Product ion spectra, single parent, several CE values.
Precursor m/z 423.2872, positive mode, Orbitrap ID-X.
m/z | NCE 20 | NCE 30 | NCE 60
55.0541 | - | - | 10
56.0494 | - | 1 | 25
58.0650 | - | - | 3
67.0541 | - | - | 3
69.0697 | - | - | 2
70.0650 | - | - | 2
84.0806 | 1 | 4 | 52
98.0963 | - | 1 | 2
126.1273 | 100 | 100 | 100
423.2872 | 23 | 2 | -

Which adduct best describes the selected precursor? [M+H]+
Annotated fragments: 126.1273 C8H16N+, 84.0806 C5H10N+, 56.0494 C3H6N+, 55.0541 C4H7+
MolecularFormula: C24H34N6O
Identify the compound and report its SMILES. C1CN(C(C)C)CCC1N1CCCN(c2cccc(C(=O)Nc3ccncc3)n2)CC1
